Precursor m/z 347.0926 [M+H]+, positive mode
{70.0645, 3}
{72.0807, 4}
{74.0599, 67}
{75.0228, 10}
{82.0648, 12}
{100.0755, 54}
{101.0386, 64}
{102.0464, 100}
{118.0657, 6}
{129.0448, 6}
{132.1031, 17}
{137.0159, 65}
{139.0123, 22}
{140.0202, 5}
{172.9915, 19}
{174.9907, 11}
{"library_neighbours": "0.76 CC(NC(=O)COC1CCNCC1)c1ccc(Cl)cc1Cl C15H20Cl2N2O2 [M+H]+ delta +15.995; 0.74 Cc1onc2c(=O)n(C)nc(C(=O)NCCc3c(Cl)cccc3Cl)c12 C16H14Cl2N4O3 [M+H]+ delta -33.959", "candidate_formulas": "C15H20Cl2N2O3 (+0.7 ppm), C10H19FN2O8S (+2.0 ppm), C11H13ClF2N8O (-4.5 ppm), C11H12F2N6O5 (+4.6 ppm); 108 CHNOPSFCl formulas within 10 ppm", "formula": "C15H20Cl2N2O3", "diagnostic_ions": "100.0755 = methylene-morpholinium", "smiles": "COCC1CN(C(=O)NC(C)c2cccc(Cl)c2Cl)CCO1", "name": "N-[1-(2,3-dichlorophenyl)ethyl]-2-(methoxymethyl)morpholine-4-carboxamide", "instrument": "Bruker timsTOF Pro 2", "collision_energy": "60 eV", "ccs": "172.3"}
